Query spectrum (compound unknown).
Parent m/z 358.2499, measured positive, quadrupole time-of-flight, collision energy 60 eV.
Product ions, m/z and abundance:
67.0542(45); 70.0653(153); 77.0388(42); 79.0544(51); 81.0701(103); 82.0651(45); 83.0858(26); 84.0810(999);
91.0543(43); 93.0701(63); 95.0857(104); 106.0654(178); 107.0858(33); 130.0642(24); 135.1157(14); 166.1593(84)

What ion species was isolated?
[M+H]+
What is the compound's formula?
C21H31N3O2
Proposed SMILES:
NC(=O)CCN(C(=O)CN1CCCC1C1CCCCC1)c1ccccc1
